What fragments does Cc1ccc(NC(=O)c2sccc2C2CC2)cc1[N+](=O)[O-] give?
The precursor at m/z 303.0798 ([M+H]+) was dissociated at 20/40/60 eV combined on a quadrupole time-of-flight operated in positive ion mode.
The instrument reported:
303.0806	96 (C15H15N2O3S+)
257.0866	2 (C15H15NOS+)
179.0818	3
153.0189	4
151.0217	61 (C8H7OS+)
125.0309	9 (C6H7NS+)
123.0267	100 (C7H7S+)
104.0496	2 (C7H6N+)
97.0110	8 (C5H5S+)
79.0546	24
77.0389	14 (C6H5+)
